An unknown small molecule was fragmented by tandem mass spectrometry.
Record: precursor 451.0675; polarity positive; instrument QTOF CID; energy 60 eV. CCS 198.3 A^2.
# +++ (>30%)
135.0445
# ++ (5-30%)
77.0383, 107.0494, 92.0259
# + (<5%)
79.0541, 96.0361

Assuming [M+H]+, what neutral mass results? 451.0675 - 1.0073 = 450.0602 Da.
Allowing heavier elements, C20H20BrFN2O4 fits at +2.6 ppm (RDBE 11).
Annotated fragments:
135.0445 C8H7O2+, loss of C12H14BrFN2O2; methylenedioxybenzyl or methoxybenzoyl
107.0494 C7H7O+, loss of C13H14BrFN2O3
92.0259 C6H4O+, loss of C14H17BrFN2O3
77.0383 C6H5+, loss of C14H16BrFN2O4; phenyl
The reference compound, COc1ccc(C(=O)N2CCN(C(=O)COc3ccc(Br)cc3F)CC2)cc1, has the formula C20H20BrFN2O4.
